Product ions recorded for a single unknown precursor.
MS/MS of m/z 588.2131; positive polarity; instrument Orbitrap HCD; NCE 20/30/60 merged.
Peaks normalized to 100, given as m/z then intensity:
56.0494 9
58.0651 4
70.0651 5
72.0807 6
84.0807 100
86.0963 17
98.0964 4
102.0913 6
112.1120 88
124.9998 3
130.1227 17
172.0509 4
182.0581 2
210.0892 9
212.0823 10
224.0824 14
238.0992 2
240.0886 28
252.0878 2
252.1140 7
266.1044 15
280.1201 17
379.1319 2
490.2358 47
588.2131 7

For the [M+H]+ case the neutral comes to 588.2131 - 1.0073 = 587.2058 Da.
Only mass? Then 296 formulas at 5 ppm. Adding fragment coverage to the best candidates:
C26H31FN7O6P +0.1 ppm, 100%
C27H31ClFN7O5 -0.2 ppm, 100%
C28H34F4NO6P -0.3 ppm, 100%
C23H36Cl2N9O3P +0.4 ppm, 100%
C29H34ClF4NO5 -0.6 ppm, 100%
C26H31FN7O6P and C27H31ClFN7O5 tie on the fragments. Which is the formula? C26H31FN7O6P (+0.1 ppm, RDBE 15).
Observed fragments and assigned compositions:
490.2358 C26H29FN7O2+, loss of phosphoric acid (H3O4P)
210.0892 C7H17NO4P+, loss of C19H15FN6O2
130.1227 C7H16NO+, loss of C19H16FN6O5P
112.1120 C7H14N+, loss of C19H18FN6O6P
86.0963 C5H12N+, loss of C21H20FN6O6P
84.0807 C5H10N+, loss of C21H22FN6O6P
56.0494 C3H6N+, loss of C23H26FN6O6P
Identify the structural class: Organoheterocyclic compounds > Diazanaphthalenes > Benzodiazines
It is Barasertib, C26H31FN7O6P; SMILES string CCN(CCCOc1ccc2c(Nc3cc(CC(=O)Nc4cccc(F)c4)[nH]n3)ncnc2c1)CCOP(=O)(O)O.
Remember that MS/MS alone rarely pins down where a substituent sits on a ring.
